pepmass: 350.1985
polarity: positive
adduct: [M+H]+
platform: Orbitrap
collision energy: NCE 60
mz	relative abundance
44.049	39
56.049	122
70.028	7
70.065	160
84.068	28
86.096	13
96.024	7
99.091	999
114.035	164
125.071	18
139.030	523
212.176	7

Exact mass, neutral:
349.1914
Deduce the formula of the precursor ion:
C17H25FN5O2+
Propose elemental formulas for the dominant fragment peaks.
139.030 C6H4FN2O+, 99.091 C5H11N2+, 70.065 C4H8N+, 56.049 C3H6N+, 44.049 C2H6N+
Q: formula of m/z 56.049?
C3H6N+
Which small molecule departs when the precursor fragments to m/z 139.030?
C11H21N3O
Write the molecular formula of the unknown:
C17H24FN5O2
Q: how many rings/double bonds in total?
8
What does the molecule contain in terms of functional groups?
amide, tertiary amine, urea, pyridine, piperidine, piperazine, aryl fluoride
Structure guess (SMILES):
O=C(CN1CCN(C(=O)Nc2ccc(F)cn2)CC1)N1CCCCC1
